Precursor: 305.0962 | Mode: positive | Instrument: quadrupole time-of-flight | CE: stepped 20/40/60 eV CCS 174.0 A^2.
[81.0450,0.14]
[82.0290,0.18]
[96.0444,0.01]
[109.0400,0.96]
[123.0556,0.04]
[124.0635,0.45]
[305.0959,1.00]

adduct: [M+H]+
formula: C15H16N2O3S
fragments: 124.0635 C6H8N2O+; 123.0556 C6H7N2O+; 109.0400 C5H5N2O+; 81.0450 C4H5N2+
smiles: COc1ccc(NS(=O)(=O)c2ccc3c(c2)CCC3)cn1
